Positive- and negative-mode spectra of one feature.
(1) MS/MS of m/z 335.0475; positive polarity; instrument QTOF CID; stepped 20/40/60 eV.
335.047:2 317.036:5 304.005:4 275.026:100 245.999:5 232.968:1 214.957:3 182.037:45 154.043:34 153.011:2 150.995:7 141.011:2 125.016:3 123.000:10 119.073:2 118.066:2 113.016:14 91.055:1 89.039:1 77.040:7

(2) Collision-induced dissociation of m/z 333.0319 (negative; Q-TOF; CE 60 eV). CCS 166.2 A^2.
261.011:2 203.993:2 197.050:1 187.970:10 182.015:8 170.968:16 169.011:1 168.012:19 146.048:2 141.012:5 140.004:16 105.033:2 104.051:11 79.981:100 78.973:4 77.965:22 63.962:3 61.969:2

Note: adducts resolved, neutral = 334.0402 from 335.0475 as [M+H]+, 334.0392 from 333.0319 as [M-H]-.
Formula	C12H15ClN2O5S
Fragments	from the [M+H]+ precursor, 275.026 C10H12ClN2O3S+; 182.037 C9H9ClNO+; 154.043 C8H9ClN+; 123.000 C7H4Cl+; 77.040 C6H5+
Smiles	CNC(=O)c1cc(Cl)c(C)c(S(=O)(=O)NCCC(=O)O)c1
